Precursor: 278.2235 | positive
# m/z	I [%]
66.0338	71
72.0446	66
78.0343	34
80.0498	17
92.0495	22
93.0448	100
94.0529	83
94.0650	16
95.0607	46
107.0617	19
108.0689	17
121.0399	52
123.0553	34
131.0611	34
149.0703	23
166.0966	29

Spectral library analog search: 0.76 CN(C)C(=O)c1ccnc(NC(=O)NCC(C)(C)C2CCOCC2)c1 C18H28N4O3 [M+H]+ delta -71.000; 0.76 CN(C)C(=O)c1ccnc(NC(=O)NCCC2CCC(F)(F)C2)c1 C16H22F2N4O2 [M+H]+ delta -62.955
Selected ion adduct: [M+H]+
Computed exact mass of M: 277.2154
Candidate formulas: C13H28FN3O2 (-1.2 ppm), C16H27N3O (+2.9 ppm), C14H32NO2P (-3.0 ppm), C15H32ClNO (-3.7 ppm), C9H24FN9 (+8.5 ppm); 6 CHNOPSFCl formulas within 10 ppm
What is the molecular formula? C16H27N3O
The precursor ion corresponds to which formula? C16H28N3O+
Identify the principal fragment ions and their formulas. 131.0611 C8H7N2+, 123.0553 C6H7N2O+, 121.0399 C6H5N2O+, 95.0607 C5H7N2+, 94.0529 C5H6N2+, 93.0448 C5H5N2+, 78.0343 C5H4N+, 72.0446 C3H6NO+
Index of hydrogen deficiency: 5
2D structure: CCC(CC)(CC)CNc1cc(C(=O)N(C)C)ccn1
Instrument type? Bruker timsTOF Pro 2
Which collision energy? 60 eV
CCS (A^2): 177.2
